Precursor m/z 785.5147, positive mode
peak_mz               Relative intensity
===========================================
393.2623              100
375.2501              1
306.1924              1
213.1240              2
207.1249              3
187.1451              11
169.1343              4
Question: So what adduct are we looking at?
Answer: [2M+H]+
Question: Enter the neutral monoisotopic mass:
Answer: 392.2536
Question: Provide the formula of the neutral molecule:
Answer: C19H32N6O3
Question: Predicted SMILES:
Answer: CC(C)c1nnc2n1CC(NC(=O)N1CCCC(O)(CC(=O)N(C)C)C1)CC2
Question: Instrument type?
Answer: Bruker timsTOF Pro 2
Question: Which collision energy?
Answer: 20/40/60 eV combined
Question: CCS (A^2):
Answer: 279.1
